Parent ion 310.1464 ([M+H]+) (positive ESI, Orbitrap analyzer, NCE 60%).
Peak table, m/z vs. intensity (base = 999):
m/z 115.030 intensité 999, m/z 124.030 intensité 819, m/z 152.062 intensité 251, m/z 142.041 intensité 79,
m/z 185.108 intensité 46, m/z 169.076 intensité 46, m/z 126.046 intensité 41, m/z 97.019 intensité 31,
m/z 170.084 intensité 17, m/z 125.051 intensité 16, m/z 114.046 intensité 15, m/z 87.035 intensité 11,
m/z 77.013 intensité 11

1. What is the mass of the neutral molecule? 309.1390
2. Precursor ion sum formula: C17H17FN5+
3. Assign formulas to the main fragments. 185.108 C12H13N2+, 152.062 C7H7FN3+, 124.030 C5H3FN3+
4. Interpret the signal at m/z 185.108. C12H13N2+
5. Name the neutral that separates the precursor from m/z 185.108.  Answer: C5H4FN3
6. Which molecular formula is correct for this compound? C17H16FN5
7. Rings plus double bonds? 12
8. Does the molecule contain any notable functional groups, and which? benzene ring, imidazole, pyrimidine, aryl fluoride
9. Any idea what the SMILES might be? Fc1cnc(N2CC(n3c(C4CC4)nc4ccccc43)C2)nc1
